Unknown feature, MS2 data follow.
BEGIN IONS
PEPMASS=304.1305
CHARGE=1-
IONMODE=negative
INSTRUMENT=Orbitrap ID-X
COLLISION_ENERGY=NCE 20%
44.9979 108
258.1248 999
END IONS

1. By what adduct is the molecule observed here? [M+HCOO]-
2. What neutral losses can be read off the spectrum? CH2O2 (formic acid from the adduct) to 258.1248
3. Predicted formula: C14H17N3O2
4. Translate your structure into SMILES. Cc1[nH]nc2cc(NC(=O)C3CCOCC3)ccc12
5. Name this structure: N-(3-methyl-1H-indazol-6-yl)oxane-4-carboxamide
